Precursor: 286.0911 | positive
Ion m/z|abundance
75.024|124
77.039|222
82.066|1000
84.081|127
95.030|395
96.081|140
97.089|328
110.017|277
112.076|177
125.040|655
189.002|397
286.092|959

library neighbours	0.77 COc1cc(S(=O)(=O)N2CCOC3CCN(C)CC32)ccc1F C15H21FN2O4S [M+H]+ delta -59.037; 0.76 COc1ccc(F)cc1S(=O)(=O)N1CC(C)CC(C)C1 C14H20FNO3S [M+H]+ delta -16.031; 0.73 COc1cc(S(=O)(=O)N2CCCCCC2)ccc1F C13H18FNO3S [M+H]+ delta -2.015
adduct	[M+H]+
formula	C13H16FNO3S
fragments	189.002 C7H6FO3S+, 125.040 C7H6FO+, 82.066 C5H8N+
groups	methoxy, sulfonamide, benzene ring, aryl fluoride, alkyne
smiles	C#CC(C)(C)N(C)S(=O)(=O)c1ccc(F)c(OC)c1
instrument	Bruker timsTOF Pro 2
collision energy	20/40/60 eV combined
ccs	163.9
